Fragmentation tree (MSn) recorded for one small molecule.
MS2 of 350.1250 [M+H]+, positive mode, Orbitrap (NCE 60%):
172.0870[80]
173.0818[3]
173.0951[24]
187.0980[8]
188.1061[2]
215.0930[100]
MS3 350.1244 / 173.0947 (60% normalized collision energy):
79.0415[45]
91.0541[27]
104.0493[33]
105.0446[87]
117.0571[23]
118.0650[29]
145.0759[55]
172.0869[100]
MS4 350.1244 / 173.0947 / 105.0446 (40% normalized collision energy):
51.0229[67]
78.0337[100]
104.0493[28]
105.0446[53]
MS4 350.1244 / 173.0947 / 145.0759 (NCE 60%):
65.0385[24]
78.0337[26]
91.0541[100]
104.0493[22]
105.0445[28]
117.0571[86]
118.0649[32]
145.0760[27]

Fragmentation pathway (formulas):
C18H16N5O3+, minus C8H5N2O3 gives C10H11N3+, minus CH2N gives C9H9N2+
{"formula": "C18H15N5O3", "smiles": "Cn1nc(-c2ccncc2)cc1CNC(=O)c1cc(-c2ccco2)on1"}
